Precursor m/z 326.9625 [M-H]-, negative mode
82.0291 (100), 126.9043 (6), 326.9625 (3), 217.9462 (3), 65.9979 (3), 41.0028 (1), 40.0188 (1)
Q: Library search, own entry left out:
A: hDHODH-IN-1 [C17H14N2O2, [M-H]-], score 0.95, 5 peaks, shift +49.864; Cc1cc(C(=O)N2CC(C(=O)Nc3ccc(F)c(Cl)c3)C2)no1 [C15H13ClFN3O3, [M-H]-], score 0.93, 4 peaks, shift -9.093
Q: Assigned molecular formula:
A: C11H9IN2O2
Q: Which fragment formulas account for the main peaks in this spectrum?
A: 126.9043 I-; 82.0291 C4H4NO-
Q: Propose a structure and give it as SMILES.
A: Cc1oncc1C(=O)Nc1ccc(I)cc1
Q: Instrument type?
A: Orbitrap ID-X
Q: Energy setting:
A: NCE 30
